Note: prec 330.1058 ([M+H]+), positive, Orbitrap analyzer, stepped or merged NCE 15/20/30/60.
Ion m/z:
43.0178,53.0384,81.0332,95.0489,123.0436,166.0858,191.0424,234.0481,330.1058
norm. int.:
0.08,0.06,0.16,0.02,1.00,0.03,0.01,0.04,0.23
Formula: C14H14F3N3O3
Groups: amide; furan; trifluoromethyl
Smiles: Cc1cc(C(=O)NCCn2nc(C(F)(F)F)ccc2=O)c(C)o1
